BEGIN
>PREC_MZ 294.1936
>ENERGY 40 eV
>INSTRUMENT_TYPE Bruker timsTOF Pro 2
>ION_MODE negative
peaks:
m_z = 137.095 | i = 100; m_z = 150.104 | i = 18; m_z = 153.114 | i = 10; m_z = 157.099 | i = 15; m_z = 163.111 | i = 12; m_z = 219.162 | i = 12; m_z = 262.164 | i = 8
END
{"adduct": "[M-H]-", "neutral_mass": "295.2008", "formula": "C14H25N5O2", "smiles": "COCC1(C(N)=O)CCCN1Cc1n[nH]c(C(C)(C)C)n1"}
